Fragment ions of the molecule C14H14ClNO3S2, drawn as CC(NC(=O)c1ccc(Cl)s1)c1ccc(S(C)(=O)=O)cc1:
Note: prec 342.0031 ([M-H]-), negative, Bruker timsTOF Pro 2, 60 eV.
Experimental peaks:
strong (>30%): 80.981 139.994
medium (5-30%): 78.986 116.957 155.018
weak (<5%): 102.034 116.962 118.030
Collision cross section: 181.1
